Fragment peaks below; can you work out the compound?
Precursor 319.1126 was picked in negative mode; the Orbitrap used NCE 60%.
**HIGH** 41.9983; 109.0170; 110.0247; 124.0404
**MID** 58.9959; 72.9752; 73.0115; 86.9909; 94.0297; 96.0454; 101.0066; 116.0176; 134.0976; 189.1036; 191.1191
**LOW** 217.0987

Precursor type [M-H]-; M(neutral) = 319.1126 + 1.0073 = 320.1199 Da.
29 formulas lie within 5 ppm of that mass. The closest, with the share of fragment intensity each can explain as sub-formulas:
C16H20N2O3S +1.3 ppm, 100%
C13H21FN2O4S -2.3 ppm, 99%
C10H21N6O2PS +4.5 ppm, 100%
C12H19F2N4O2P -4.7 ppm, 81%
Tied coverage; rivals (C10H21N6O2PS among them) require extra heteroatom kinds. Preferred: C16H20N2O3S, +1.3 ppm, RDBE 8.
Annotated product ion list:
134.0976 C9H12N-, loss of C7H7NO3S
124.0404 C6H6NO2-, loss of C10H13NOS
110.0247 C5H4NO2-, loss of C11H15NOS
109.0170 C5H3NO2-, loss of C11H16NOS
101.0066 C4H5OS-, loss of C12H14N2O2
96.0454 C5H6NO-, loss of C11H13NO2S
41.9983 CNO-, loss of C15H19NO2S; cyanate
Compound: Cc1cc(C)c(NC(=O)CN2C(=O)CSC(C)C2=O)c(C)c1; Formula: C16H20N2O3S
